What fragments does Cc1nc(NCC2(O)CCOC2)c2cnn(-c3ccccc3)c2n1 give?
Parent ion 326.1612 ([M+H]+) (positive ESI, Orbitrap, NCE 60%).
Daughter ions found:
# above 30% of base peak
83.0488,209.0821,55.0540,238.1088,200.0817
# 5-30%
182.0712,168.0555,155.0600,226.1087,141.0445,70.0648,170.0711,53.0384,143.0601,197.0820
# below 5%
278.1404,128.0492,211.0978,185.0820,263.1166
